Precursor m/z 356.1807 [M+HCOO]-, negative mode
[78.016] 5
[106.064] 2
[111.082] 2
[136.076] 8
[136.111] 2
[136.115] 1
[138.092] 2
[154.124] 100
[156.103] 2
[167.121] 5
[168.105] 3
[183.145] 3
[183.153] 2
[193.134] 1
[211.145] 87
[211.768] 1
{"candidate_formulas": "C14H28F2NO2P (-0.2 ppm), C13H24F3N3O2 (+1.4 ppm), C16H26FN3S (-2.1 ppm), C10H25N5O6 (+6.5 ppm); 17 CHNOPSFCl formulas within 10 ppm", "formula": "C13H24F3N3O2", "groups": "alcohol; tertiary amine; urea; trifluoromethyl", "smiles": "CN(CCO)C1(CNC(=O)NCC(F)(F)F)CCCCC1", "instrument": "Bruker timsTOF Pro 2", "collision_energy": "40 eV", "ccs": "178.6"}
